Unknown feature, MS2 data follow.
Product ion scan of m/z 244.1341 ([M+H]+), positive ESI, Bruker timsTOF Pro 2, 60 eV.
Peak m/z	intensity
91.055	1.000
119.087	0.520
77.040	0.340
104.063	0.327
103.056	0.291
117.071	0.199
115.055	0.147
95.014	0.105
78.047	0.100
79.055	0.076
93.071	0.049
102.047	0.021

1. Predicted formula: C15H17NO2
2. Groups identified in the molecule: amide; benzene ring; furan
3. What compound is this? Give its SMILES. Cc1ccc(CN(C)C(=O)c2ccco2)c(C)c1
